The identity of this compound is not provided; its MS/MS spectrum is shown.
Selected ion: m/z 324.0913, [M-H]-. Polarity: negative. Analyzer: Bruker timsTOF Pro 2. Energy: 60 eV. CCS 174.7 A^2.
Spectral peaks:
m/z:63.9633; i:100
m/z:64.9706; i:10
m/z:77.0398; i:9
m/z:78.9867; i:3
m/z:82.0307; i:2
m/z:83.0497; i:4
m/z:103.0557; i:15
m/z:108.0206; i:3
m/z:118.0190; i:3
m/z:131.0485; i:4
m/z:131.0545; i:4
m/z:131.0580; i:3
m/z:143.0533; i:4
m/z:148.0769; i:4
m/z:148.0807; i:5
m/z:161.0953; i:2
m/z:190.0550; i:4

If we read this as [M-H]-, the neutral should be 324.0913 + 1.0073 = 325.0986 Da.
10 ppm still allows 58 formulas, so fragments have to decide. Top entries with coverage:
C15H19NO5S +0.6 ppm, 98%
C12H20FNO6S -3.0 ppm, 96%
C10H20ClN5O3S +3.2 ppm, 98%
C9H20N5O4PS +3.7 ppm, 100%
C13H16FN5O2S -7.1 ppm, 100%
Coverage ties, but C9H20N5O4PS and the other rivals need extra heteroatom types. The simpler C15H19NO5S is right (+0.6 ppm; RDBE 7).
Sub-formulas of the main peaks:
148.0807 C6H14NOS-, loss of C9H4O4
148.0769 C9H10NO-, loss of C6H8O4S
131.0485 C9H7O-, loss of C6H11NO4S
103.0557 C8H7-, loss of C7H11NO5S
77.0398 C6H5-, loss of C9H13NO5S
64.9706 HO2S-, loss of C15H17NO3
63.9633 O2S-, loss of C15H18NO3
Fragment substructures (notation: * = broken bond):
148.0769 *NC(=O)CCc1ccc(*)cc1
103.0557 *CCc1ccc(*)cc1
77.0398 *c1ccc(*)cc1
Formula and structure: C15H19NO5S; O=C(CCc1ccc(C(=O)O)cc1)NC1CCS(=O)(=O)CC1
